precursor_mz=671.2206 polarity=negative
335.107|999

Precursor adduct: [2M-H]-. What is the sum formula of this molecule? C16H20N2O4S. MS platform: Bruker timsTOF Pro 2. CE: 20 eV. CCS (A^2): 244.9.
